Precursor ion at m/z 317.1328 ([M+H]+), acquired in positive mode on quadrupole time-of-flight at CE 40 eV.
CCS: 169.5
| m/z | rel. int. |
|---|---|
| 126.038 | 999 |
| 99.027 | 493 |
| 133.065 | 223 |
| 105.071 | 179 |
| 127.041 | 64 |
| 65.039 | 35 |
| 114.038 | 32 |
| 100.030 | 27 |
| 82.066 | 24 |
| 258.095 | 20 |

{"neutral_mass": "316.1245", "precursor_ion": "C17H21N2O2S+", "fragments": "133.065 C9H9O+; 126.038 C6H8NS+; 114.038 C5H8NS+; 105.071 C8H9+; 65.039 C5H5+", "formula": "C17H20N2O2S", "rdbe": "9", "groups": "amide, benzene ring, thiazole", "name": "N-[(5-ethyl-1,3-thiazol-2-yl)methyl]-N-methyl-3,4-dihydro-2H-1-benzopyran-2-carboxamide", "smiles": "CCc1cnc(CN(C)C(=O)C2CCc3ccccc3O2)s1"}
